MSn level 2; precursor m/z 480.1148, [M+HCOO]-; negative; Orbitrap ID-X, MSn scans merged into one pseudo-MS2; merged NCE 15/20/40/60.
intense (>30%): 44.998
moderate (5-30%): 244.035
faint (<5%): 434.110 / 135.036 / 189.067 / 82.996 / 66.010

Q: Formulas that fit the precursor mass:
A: C22H18FN5O2S (+0.2 ppm), C14H28ClFN3O5PS (+1.4 ppm), C20H23FN3O3PS (-3.6 ppm); 116 CHNOPSFCl formulas within 5 ppm
Q: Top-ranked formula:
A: C22H18FN5O2S
Q: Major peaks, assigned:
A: 434.110 C22H17FN5O2S-; 244.035 C12H7FN3S-
Q: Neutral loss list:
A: CH2O2 (formic acid from the adduct) to 434.110
Q: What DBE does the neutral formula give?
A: 16
Q: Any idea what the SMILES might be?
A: NC(=O)c1cccc(CCNC(=O)c2nc(-c3cccs3)n(-c3cccc(F)c3)n2)c1
